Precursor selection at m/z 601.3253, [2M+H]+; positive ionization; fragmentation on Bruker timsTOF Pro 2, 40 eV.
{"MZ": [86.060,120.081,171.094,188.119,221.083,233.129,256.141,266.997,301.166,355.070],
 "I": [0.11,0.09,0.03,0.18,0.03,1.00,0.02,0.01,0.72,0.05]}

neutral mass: 300.1586
precursor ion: C32H41N8O4+
fragments: 301.166 C16H21N4O2+; 233.129 C13H17N2O2+; 188.119 C11H14N3+; 120.081 C8H10N+; 86.060 C4H8NO+
formula: C16H20N4O2
rdbe: 9
groups: amide, alcohol, secondary amine, benzene ring, pyrrolidine, pyrazole
smiles: O=C(NCc1ccc(Cn2cccn2)cc1)C1CC(O)CN1
